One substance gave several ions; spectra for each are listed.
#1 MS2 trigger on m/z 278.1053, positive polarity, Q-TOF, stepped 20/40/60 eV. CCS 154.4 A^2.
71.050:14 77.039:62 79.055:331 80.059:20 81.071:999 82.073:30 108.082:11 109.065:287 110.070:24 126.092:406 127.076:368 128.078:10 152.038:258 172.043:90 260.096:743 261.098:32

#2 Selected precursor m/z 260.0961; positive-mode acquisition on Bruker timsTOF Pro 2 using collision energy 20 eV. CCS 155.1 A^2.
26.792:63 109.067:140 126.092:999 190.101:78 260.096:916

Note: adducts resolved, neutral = 277.0980 from 278.1053 as [M+H]+, 277.0994 from 260.0961 as [M+H-H2O]+.
FORMULA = C11H19NO5S
FRAGMENTS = from the [M+H]+ precursor, 260.096 C11H18NO4S+; 127.076 C7H11O2+; 126.092 C7H12NO+; 81.071 C6H9+; 79.055 C6H7+
SMILES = O=C(O)C1CCC(NS(=O)(=O)C2CCOC2)CC1
NAME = 4-(oxolane-3-sulfonamido)cyclohexane-1-carboxylic acid
